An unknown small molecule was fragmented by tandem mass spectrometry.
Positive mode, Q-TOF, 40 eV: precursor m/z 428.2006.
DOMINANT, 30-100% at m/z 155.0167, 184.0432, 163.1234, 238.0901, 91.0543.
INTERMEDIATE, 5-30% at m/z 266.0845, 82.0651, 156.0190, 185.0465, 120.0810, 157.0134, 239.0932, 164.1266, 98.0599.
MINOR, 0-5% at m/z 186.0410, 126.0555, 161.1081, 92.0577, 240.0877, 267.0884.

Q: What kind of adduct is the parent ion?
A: [M+H]+
Q: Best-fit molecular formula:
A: C23H29N3O3S
Q: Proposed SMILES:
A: Cc1ccc(S(=O)(=O)N2CCC(C(=O)N3CCN(c4ccccc4)CC3)CC2)cc1
